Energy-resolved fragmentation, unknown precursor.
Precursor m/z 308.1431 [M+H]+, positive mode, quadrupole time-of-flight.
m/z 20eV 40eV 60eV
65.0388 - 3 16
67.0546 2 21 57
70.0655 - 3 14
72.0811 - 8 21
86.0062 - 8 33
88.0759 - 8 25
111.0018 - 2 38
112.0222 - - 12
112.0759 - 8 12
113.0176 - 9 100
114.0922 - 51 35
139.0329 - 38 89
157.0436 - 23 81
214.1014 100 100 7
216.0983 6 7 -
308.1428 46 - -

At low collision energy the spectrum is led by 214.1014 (C9H16N3OS+); at high energy, 113.0176 (C4H5N2S+) takes over.
- Peak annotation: 214.1014 C9H16N3OS+, 157.0436 C6H9N2OS+, 139.0329 C6H7N2S+, 114.0922 C6H12NO+, 113.0176 C4H5N2S+, 112.0759 C6H10NO+, 111.0018 C4H3N2S+, 88.0759 C4H10NO+
- Neutral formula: C15H21N3O2S
- Give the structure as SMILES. CN1CCOC(CN(C(=O)C2CC=CC2)c2nccs2)C1
- Any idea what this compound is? N-[(4-methylmorpholin-2-yl)methyl]-N-(1,3-thiazol-2-yl)cyclopent-3-ene-1-carboxamide
